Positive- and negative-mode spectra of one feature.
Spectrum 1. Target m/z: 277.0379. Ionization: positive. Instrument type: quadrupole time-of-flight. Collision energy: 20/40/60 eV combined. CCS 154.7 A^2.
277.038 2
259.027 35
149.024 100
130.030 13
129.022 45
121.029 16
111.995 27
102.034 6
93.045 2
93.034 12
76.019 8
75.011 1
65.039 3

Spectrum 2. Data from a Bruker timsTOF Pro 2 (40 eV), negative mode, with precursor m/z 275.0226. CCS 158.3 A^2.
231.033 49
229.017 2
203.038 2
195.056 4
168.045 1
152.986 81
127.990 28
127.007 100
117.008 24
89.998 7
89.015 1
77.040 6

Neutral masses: 276.0306 from 277.0379 as [M+H]+; 276.0299 from 275.0226 as [M-H]-.
Neutral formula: C13H9ClN2O3. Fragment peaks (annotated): from the [M-H]- precursor, 231.033 C12H8ClN2O-, 152.986 C6H2ClN2O-, 127.007 C5H4ClN2-, 117.008 C6HN2O-, 77.040 C6H5-. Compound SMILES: O=C(O)c1ccccc1C(=O)Nc1ccc(Cl)cn1.
